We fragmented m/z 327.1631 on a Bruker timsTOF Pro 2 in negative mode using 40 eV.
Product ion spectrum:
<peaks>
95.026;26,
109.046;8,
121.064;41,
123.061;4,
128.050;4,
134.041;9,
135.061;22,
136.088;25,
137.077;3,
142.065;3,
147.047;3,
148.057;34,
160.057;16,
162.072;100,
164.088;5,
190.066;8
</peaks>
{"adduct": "[M-H]-", "neutral_mass": "328.1699", "precursor_ion": "C18H20FN4O-", "fragments": "162.072 C10H9FN-, 160.057 C10H7FN-, 148.057 C9H7FN-, 136.088 C7H10N3-, 135.061 C9H8F-", "formula": "C18H21FN4O", "rdbe": "10", "groups": "urea; benzene ring; pyrazole; aryl fluoride", "smiles": "Cc1cc(F)cc2c1CN(C(=O)Nc1cn(C)nc1C1CC1)CC2", "name": "N-(3-cyclopropyl-1-methyl-1H-pyrazol-4-yl)-6-fluoro-8-methyl-1,2,3,4-tetrahydroisoquinoline-2-carboxamide"}
